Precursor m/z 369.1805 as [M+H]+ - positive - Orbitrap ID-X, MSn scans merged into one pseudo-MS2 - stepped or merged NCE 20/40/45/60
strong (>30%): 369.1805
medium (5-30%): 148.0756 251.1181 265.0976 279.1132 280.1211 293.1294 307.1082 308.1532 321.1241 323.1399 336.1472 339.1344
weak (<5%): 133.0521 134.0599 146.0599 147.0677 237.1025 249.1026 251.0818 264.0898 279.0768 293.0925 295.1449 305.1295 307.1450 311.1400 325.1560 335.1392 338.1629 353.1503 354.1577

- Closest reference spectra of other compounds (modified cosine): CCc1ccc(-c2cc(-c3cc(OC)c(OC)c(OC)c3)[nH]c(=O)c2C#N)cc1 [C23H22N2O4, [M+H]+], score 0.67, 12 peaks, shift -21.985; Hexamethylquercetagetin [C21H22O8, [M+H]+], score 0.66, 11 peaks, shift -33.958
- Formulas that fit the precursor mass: C21H24N2O4 (-1.0 ppm), C16H24F4N2O3 (+2.5 ppm), C21H27ClF2O (+3.7 ppm), C14H29FN4O2S2 (+4.4 ppm), C17H31F2O2PS (-4.9 ppm); 34 CHNOPSFCl formulas within 5 ppm
- Molecular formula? C21H24N2O4
- Report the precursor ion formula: C21H25N2O4+
- Annotate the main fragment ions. 339.1344 C19H19N2O4+; 336.1472 C20H20N2O3+; 307.1082 C18H15N2O3+
- Candidate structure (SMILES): CCOc1ccc(-c2cn(C)nc2-c2cc(OC)c(OC)c(OC)c2)cc1
- Record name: Tubulin inhibitor 1
